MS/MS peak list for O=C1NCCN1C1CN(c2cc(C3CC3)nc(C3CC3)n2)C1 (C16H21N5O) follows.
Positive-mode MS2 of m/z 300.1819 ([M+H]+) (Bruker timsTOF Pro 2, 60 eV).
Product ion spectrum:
65.0397 24 C5H5+
68.0506 31 C4H6N+
77.0396 23
80.0504 33 C5H6N+
92.0501 100 C6H6N+
94.0656 40 C6H8N+
105.0456 21 C6H5N2+
106.0528 13 C6H6N2+
106.0656 16
119.0612 12 C7H7N2+
121.0768 20 C7H9N2+
131.0609 14 C8H7N2+
159.0919 30 C10H11N2+
172.0879 17 C10H10N3+
188.1191 95 C11H14N3+
